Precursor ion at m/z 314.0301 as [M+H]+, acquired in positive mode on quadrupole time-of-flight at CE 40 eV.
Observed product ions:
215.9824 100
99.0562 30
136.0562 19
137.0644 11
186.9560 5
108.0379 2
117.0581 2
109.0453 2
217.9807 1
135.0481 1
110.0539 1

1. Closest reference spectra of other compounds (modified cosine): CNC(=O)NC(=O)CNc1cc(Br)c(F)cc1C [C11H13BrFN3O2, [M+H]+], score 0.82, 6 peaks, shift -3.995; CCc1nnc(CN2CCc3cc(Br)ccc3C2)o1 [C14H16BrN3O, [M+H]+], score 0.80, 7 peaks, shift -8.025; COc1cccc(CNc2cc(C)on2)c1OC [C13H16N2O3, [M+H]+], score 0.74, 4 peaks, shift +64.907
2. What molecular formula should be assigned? C12H13BrFN3O
3. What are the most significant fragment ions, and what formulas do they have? 215.9824 C8H8BrFN+, 136.0562 C8H7FN+, 99.0562 C4H7N2O+
4. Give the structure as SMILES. CCc1nnc(CNc2cc(Br)c(F)cc2C)o1
